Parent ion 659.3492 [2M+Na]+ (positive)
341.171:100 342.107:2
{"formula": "C15H22N6O2", "fragments": "341.171 C15H22N6NaO2+", "instrument": "Bruker timsTOF Pro 2", "collision_energy": "40 eV", "ccs": "240.7"}
